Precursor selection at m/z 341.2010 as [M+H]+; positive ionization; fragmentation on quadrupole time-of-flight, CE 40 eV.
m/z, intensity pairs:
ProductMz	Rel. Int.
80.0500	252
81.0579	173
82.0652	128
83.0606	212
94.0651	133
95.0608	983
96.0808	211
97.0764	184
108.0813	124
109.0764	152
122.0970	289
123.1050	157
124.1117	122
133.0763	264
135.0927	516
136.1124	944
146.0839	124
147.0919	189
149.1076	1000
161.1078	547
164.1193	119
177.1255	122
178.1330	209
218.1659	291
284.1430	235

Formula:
C16H28N4O2S
Candidate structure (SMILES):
CCCS(=O)(=O)NCC1CCCN(C2CC2)C1c1ccnn1C
